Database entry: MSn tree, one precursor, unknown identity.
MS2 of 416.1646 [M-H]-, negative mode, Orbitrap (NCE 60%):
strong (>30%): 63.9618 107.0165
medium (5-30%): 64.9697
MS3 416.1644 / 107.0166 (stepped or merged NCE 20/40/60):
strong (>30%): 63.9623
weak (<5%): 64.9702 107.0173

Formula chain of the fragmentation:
C21H26N3O4S-, minus C18H19N3O2 gives C3H7O2S-
Formula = C21H27N3O4S
Smiles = C(C)Oc1ccccc1NC(=O)Nc1ccc2c(c1)CCCN2S(=O)(=O)CCC
